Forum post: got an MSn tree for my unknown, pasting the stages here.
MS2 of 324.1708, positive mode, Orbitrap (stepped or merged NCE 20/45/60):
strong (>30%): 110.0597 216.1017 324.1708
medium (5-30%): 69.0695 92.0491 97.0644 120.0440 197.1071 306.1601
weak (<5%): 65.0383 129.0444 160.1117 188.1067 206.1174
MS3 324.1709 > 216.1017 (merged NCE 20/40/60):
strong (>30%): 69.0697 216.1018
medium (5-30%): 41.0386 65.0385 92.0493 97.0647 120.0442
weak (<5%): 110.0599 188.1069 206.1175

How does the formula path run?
C19H22N3O2+ -(C6H8N2)-> C13H14NO2+
adduct: [M+H]+
formula: C19H21N3O2
smiles: Cc1ccnc(NC(=O)c2cccc(NC(=O)C3CCCC3)c2)c1
name: 3-[(cyclopentylcarbonyl)amino]-N-(4-methyl-2-pyridinyl)benzamide
